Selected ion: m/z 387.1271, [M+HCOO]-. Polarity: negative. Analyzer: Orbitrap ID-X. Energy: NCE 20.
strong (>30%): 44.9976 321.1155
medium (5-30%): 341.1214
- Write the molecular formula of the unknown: C18H16F2N4O
- Formula, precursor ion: C19H17F2N4O3-
- Can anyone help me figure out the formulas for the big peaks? 341.1214 C18H15F2N4O-; 321.1155 C18H14FN4O-
- Which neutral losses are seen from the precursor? CH2O2 (formic acid from the adduct) to 341.1214
- Which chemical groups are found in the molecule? amide; benzene ring; pyridine; pyrazole; aryl fluoride
- Assigned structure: Cn1cc(-c2cc(CNC(=O)Cc3ccc(F)cc3F)ccn2)cn1
